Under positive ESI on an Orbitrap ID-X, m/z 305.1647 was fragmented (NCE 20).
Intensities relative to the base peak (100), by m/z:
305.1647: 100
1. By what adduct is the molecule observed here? [M+H]+
2. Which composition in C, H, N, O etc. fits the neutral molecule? C20H20N2O
